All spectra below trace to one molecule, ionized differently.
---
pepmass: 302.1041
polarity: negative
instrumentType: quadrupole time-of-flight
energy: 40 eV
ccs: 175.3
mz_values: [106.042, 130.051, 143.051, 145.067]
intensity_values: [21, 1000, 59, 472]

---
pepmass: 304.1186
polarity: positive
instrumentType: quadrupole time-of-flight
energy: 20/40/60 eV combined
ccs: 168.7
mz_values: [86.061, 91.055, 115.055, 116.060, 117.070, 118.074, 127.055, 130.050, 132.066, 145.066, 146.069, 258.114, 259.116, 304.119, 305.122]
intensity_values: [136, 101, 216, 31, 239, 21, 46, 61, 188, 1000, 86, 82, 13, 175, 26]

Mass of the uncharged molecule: 303.1114 from 302.1041 as [M-H]-; 303.1113 from 304.1186 as [M+H]+.
- Identify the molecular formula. C16H17NO5
- What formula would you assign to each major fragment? from the [M+H]+ precursor, 145.066 C10H9O+, 132.066 C5H10NO3+, 117.070 C9H9+, 115.055 C9H7+, 86.061 C4H8NO+
- Structure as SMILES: CC(C(=O)N1CCOC(C(=O)O)C1)c1cc2ccccc2o1
